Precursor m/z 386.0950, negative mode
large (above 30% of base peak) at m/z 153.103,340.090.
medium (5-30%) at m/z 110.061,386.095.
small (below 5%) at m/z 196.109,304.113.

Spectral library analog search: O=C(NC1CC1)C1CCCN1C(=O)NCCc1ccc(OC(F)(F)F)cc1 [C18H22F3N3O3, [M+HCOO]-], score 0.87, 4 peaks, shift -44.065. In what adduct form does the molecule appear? [M+HCOO]-. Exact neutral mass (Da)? 341.0965. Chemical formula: C15H20ClN3O2S. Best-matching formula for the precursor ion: C16H21ClN3O4S-. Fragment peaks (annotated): 340.090 C15H19ClN3O2S-, 304.113 C15H18N3O2S-, 196.109 C9H14N3O2-, 153.103 C8H13N2O-, 110.061 C6H8NO-. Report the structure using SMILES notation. O=C(NCCc1ccc(Cl)s1)N1CC2CCCC2(C(N)=O)C1. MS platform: Bruker timsTOF Pro 2. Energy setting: 20/40/60 eV combined. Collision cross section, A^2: 188.9.
